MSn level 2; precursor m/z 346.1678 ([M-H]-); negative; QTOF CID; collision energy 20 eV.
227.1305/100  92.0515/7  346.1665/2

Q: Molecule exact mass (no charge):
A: 347.1746
Q: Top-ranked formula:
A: C20H21N5O
Q: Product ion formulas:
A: 227.1305 C13H15N4-, 92.0515 C6H6N-
Q: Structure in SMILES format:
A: O=C(Nc1ccccc1)Nc1ccc(-c2nnc3n2CCCCC3)cc1
